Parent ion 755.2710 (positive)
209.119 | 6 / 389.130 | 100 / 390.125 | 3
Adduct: [2M+Na]+
Neutral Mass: 366.1413
Formula: C18H23FN2O3S
Instrument: Bruker timsTOF Pro 2
Collision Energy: 60 eV
Ccs: 268.4
